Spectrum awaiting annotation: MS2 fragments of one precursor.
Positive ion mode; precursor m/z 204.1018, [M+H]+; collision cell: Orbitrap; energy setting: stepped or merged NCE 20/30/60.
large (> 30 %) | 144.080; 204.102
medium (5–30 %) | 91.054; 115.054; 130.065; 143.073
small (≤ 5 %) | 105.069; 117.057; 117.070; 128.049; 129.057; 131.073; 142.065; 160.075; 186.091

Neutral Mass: 203.0946
Precursor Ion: C12H14NO2+
Fragments: 186.091 C12H12NO+, 160.075 C10H10NO+, 144.080 C10H10N+, 143.073 C10H9N+, 142.065 C10H8N+, 131.073 C9H9N+, 130.065 C9H8N+, 115.054 C9H7+
Neutral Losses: H2O (water) to 186.091; C2H4O2 (acetic acid) to 144.080; C3H6O2 (C3H6O2 (methyl acetate or propionic acid)) to 130.065
Formula: C12H13NO2
Rdbe: 7
Groups: carboxylic acid; benzene ring; indole
Smiles: Cc1ccc2c(ccn2CCC(=O)O)c1
Name: 3-(5-methyl-1H-indol-1-yl)propanoic acid
